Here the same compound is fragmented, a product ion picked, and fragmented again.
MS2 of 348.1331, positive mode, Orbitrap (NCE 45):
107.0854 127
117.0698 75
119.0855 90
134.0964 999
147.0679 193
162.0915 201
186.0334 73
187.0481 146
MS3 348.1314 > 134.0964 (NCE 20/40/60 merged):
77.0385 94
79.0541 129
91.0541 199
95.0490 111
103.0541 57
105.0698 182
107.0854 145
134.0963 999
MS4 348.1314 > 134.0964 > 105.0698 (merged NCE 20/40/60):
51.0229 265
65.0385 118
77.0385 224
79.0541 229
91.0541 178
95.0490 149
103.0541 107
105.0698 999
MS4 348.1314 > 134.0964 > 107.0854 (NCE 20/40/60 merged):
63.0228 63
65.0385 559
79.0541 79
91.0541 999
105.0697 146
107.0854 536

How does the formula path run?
C18H17F3N3O+ -(C9H5F3N2O)-> C9H12N+ -(CH3N)-> C8H9+
C18H17F3N3O+ -(C9H5F3N2O)-> C9H12N+ -(CHN)-> C8H11+
Adduct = [M+H]+
Formula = C18H16F3N3O
Smiles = Cc1cc(C)cc(NC(=O)Cn2c(C(F)(F)F)nc3ccccc32)c1
